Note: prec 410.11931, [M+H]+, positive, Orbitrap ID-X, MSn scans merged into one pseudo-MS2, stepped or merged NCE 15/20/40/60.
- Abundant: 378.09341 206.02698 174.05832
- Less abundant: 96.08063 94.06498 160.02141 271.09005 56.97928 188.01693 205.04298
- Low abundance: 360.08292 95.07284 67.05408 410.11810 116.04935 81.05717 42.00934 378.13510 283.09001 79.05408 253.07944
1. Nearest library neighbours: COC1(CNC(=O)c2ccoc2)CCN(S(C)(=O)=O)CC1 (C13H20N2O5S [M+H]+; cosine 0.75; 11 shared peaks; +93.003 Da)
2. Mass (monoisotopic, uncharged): 409.1130
3. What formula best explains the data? C18H23N3O4S2
4. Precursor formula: C18H24N3O4S2+
5. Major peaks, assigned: 378.09341 C17H20N3O3S2+; 271.09005 C15H15N2OS+; 206.02698 C10H8NO2S+; 188.01693 C10H6NOS+; 174.05832 C7H12NO2S+; 160.02141 C9H6NS+; 96.08063 C6H10N+; 94.06498 C6H8N+
6. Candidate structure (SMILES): COC1(CNC(=O)c2csc(-c3ccccc3)n2)CCN(S(C)(=O)=O)CC1
